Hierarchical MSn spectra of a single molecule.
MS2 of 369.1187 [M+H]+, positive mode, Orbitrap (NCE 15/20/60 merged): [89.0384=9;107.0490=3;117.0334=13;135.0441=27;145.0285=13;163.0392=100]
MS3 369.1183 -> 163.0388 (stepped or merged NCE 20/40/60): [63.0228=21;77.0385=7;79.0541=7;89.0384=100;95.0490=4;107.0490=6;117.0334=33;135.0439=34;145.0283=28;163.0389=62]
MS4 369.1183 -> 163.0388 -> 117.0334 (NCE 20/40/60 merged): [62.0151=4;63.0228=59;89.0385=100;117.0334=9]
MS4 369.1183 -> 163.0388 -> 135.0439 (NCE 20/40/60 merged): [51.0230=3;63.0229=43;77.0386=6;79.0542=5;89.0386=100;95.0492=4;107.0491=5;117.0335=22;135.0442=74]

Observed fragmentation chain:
C17H21O9+ -(C8H14O6)-> C9H7O3+ -(CH2O2)-> C8H5O+
C17H21O9+ -(C8H14O6)-> C9H7O3+ -(CO)-> C8H7O2+
formula: C17H20O9
smiles: COC(=O)C1(O)CC(O)C(O)C(OC(=O)C=Cc2ccc(O)c(O)c2)C1
name: Methyl chlorogenate
